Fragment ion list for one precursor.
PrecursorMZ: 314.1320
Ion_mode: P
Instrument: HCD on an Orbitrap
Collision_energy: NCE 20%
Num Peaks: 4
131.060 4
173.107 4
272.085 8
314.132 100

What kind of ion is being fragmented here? [M+H]+. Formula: C17H19N3OS. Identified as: N-{[1-(PROPAN-2-YL)-1H-1,3-BENZODIAZOL-5-YL]METHYL}-2-(THIOPHEN-3-YL)ACETAMIDE. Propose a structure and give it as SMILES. CC(C)n1cnc2cc(CNC(=O)Cc3ccsc3)ccc21.
